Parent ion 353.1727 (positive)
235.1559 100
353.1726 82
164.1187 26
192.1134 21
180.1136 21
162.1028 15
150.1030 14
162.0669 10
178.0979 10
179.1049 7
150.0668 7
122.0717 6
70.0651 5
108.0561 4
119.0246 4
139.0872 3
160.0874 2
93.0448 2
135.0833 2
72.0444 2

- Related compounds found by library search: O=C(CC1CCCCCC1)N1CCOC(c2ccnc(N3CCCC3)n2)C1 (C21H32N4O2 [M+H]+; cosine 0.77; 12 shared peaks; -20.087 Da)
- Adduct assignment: [M+H]+
- What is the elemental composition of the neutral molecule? C18H20N6O2
- Proposed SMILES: c1cc(C2CN(C(=O)c3cc(C#N)c[nH]3)CCO2)nc(N2CCCC2)n1
- Name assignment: 5-{2-[2-(pyrrolidin-1-yl)pyrimidin-4-yl]morpholine-4-carbonyl}-1H-pyrrole-3-carbonitrile
- Instrument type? Bruker timsTOF Pro 2
- Collision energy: stepped 20/40/60 eV
- Collision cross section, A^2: 183.7
